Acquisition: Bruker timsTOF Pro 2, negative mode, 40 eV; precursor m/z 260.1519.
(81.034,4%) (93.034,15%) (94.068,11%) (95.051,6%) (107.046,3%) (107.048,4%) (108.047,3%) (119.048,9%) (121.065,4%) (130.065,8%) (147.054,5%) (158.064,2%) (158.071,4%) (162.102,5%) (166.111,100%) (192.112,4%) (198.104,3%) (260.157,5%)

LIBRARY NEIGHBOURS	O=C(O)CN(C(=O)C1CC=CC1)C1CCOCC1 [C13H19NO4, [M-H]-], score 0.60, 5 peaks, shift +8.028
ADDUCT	[M-H]-
CANDIDATE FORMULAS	C13H19N5O (+0.8 ppm), C10H20FN5O2 (-3.5 ppm), C11H24N3O2P (-5.5 ppm), C8H19F4N5 (+5.8 ppm); 7 CHNOPSFCl formulas within 10 ppm
FORMULA	C13H19N5O
FRAGMENTS	166.111 C7H12N5-; 130.065 C9H8N-; 121.065 C8H9O-; 119.048 C8H7O-; 107.048 C7H7O-; 95.051 C6H7O-; 94.068 C6H8N-; 93.034 C6H5O-
GROUPS	amide, piperidine
SMILES	C1CCCN(C(=O)C2CC23CC3)C1Cc1nn[nH]n1
NAME	1-{spiro[2.2]pentane-1-carbonyl}-2-[(2H-1,2,3,4-tetrazol-5-yl)methyl]piperidine
